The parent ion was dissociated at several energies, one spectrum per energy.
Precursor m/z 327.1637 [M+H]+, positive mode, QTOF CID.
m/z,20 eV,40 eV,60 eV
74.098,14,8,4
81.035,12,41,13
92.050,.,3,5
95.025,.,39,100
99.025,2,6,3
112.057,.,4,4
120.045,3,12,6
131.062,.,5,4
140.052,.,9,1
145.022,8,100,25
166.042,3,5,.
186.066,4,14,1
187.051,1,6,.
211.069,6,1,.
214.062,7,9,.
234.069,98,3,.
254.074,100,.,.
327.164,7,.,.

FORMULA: C15H20F2N4O2
SMILES: CCN(CC)C(CNC(=O)c1ccnn1C(F)F)c1ccco1
